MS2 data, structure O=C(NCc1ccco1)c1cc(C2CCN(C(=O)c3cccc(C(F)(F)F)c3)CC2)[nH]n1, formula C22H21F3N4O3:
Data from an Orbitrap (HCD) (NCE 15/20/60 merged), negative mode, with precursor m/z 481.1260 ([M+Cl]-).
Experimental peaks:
41.998 (13, CNO-), 80.050 (8, C5H6N-), 121.076 (16), 188.031 (16), 194.041 (13), 445.147 (100)
